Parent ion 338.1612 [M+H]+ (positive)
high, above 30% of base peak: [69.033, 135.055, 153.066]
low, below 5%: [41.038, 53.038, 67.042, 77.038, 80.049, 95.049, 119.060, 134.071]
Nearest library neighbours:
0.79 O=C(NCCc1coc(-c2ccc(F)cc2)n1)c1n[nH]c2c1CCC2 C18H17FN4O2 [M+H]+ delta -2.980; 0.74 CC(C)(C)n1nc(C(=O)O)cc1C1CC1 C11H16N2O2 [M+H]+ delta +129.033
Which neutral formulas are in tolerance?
C18H19N5O2 (+0.1 ppm), C14H24FNO7 (+0.7 ppm), C10H23N7O4S (+2.1 ppm), C15H25F2NO3S (+4.8 ppm); 19 CHNOPSFCl formulas within 5 ppm
Give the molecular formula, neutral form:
C18H19N5O2
Give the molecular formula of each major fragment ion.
135.055 C7H7N2O+, 69.033 C4H5O+
Please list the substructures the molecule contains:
amide; benzene ring; pyrazole
Enter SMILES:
CC(Cc1nc(-c2ccccc2)no1)NC(=O)c1n[nH]c2c1CCC2
Instrument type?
Orbitrap ID-X
Collision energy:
NCE 60
